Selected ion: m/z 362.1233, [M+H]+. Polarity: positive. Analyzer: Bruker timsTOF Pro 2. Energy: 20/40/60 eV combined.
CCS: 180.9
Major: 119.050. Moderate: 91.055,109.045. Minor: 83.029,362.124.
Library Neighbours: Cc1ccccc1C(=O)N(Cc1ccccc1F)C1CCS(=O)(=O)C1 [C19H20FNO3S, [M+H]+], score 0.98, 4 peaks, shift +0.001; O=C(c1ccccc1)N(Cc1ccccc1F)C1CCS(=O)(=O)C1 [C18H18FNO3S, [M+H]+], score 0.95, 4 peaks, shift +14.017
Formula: C19H20FNO3S
Precursor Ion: C19H21FNO3S+
Smiles: Cc1ccc(C(=O)N(Cc2ccccc2F)C2CCS(=O)(=O)C2)cc1
